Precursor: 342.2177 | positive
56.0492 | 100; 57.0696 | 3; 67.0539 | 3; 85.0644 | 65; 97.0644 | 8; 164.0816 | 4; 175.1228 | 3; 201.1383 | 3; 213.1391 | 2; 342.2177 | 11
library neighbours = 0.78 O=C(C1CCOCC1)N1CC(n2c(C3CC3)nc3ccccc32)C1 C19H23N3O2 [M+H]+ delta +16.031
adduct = [M+H]+
candidate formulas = C20H27N3O2 (+0.3 ppm), C14H33Cl2N5 (-2.6 ppm), C15H28ClN7 (+2.8 ppm), C17H28FN3O3 (-3.1 ppm), C15H27F4N3O (+4.1 ppm); 14 CHNOPSFCl formulas within 5 ppm
formula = C20H27N3O2
precursor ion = C20H28N3O2+
groups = amide, benzene ring, imidazole
smiles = CC(C)(C)c1nc2ccccc2n1C1CN(C(=O)C2CCCCO2)C1
instrument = Orbitrap ID-X
collision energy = NCE 45
